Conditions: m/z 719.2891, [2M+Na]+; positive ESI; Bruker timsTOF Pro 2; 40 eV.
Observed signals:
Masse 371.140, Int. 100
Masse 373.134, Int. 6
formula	C18H24N2O3S
